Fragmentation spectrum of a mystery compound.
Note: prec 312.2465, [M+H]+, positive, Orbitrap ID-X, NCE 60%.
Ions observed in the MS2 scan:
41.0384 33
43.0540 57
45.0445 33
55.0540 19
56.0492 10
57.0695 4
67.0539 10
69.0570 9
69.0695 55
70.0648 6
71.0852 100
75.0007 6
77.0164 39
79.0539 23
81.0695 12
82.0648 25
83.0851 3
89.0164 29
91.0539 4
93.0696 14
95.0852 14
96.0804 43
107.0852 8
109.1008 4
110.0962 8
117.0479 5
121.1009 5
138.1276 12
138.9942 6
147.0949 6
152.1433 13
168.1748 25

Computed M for [M+H]+: 312.2465 - 1.0073 = 311.2392
With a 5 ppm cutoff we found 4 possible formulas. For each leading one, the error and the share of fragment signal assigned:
C9H29N9O3 -0.4 ppm, 30%
C17H33N3S -0.9 ppm, 99%
C19H34ClN +4.0 ppm, 80%
The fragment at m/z 45.0445 argues against C19H34ClN, since only C17H33N3S gives a fit, namely CH5N2+.
Fragment-based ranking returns C17H33N3S; error = -0.9 ppm, RDBE = 3.
Peak-by-peak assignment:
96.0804 C6H10N+, loss of C11H24N2S
89.0164 C2H5N2S+, loss of C15H29N
71.0852 C5H11+, loss of C12H23N3S
69.0695 C5H9+, loss of C12H25N3S
45.0445 CH5N2+, loss of C16H29NS
43.0540 C3H7+, loss of C14H27N3S
41.0384 C3H5+, loss of C14H29N3S
We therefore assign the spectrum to CCC(C)(C)C1CCC2(CC1)N=C(S)N(CCC(C)C)N2, a compound of formula C17H33N3S.
